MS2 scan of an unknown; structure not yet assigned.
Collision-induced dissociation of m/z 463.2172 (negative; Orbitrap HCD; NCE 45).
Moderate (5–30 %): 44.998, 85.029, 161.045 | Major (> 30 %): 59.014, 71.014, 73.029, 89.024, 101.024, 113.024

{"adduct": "[M-H]-", "formula": "C21H36O11", "smiles": "CC12CCC(C(OC3OC(COC4OCC(O)(CO)C4O)C(O)C(O)C3O)C1)C(C)(C)O2"}
